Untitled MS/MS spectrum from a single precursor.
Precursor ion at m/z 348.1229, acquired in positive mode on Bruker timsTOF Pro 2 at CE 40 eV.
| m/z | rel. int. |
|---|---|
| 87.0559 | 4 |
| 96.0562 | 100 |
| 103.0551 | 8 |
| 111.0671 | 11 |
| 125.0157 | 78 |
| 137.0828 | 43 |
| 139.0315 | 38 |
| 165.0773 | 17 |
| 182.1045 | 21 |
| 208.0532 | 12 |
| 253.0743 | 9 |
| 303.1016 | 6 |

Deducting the [M+H]+ adduct from the precursor gives 348.1229 - 1.0073 = 347.1156 Da.
Candidates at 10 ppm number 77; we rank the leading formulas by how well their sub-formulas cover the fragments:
C11H15F2N7O4 +0.8 ppm, 100%
C16H18ClN5O2 +2.1 ppm, 100%
C15H18N5O3P +2.6 ppm, 100%
C14H14FN7O3 +4.1 ppm, 100%
NOTE: C16H18ClN5O2 and C11H15F2N7O4 tie on coverage -> reporting C16H18ClN5O2 (+2.1 ppm, RDBE 10)
Assign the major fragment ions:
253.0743 C12H14ClN2O2+, loss of C4H5N3
208.0532 C11H11ClNO+, loss of C5H8N4O
182.1045 C7H12N5O+, loss of C9H7ClO
165.0773 C7H9N4O+, loss of C9H10ClNO
139.0315 C8H8Cl+, loss of C8H11N5O2
137.0828 C6H9N4+, loss of C10H10ClNO2
125.0157 C7H6Cl+, loss of C9H13N5O2; chlorobenzyl
111.0671 C4H7N4+, loss of C12H12ClNO2
96.0562 C4H6N3+, loss of C12H13ClN2O2
Candidate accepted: Cc1nnc2n1CC(C(N)=O)N(C(=O)CCc1ccc(Cl)cc1)C2, C16H18ClN5O2.
Exact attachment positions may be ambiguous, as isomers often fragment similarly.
